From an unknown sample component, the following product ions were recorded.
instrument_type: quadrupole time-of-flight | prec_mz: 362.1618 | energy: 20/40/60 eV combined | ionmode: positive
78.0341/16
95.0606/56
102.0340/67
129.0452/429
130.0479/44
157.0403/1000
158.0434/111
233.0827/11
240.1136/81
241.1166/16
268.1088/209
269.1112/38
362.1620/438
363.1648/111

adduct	[M+H]+
neutral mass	361.1539
formula	C20H19N5O2
rdbe	14
smiles	O=C(Nc1ccccn1)C1CCCN(C(=O)c2ccc3nccnc3c2)C1
name	N-(pyridin-2-yl)-1-(quinoxaline-6-carbonyl)piperidine-3-carboxamide
